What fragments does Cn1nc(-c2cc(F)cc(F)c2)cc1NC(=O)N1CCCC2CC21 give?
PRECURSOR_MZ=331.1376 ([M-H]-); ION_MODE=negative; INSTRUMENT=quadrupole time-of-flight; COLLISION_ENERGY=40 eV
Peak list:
193.0457 = 40; 206.0533 = 18 C10H6F2N3-; 208.0691 = 100 C10H8F2N3-; 219.0254 = 39; 234.0488 = 81 C11H6F2N3O-; 236.0644 = 15 C11H8F2N3O-; 331.1381 = 41 C17H17F2N4O-
CCS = 182.9
